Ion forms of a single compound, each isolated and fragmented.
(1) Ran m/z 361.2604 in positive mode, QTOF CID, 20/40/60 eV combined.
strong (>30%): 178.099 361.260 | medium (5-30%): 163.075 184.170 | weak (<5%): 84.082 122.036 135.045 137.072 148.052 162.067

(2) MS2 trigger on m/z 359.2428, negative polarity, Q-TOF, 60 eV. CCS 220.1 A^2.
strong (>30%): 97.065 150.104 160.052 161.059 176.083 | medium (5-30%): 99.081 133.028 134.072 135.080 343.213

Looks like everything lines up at 360.2531 from 361.2604 as [M+H]+; 360.2501 from 359.2428 as [M-H]- neutral.
Q: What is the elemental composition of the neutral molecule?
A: C20H32N4O2
Q: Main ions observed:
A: from the [M-H]- precursor, 343.213 C19H27N4O2-, 176.083 C9H10N3O-, 160.052 C8H6N3O-, 150.104 C8H12N3-, 97.065 C6H9O-
Q: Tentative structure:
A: CC(C)(C)c1ncc(NC(=O)N2CCC(OCC3CCCC3)CC2)cn1
Q: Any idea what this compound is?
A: N-(2-tert-butylpyrimidin-5-yl)-4-(cyclopentylmethoxy)piperidine-1-carboxamide
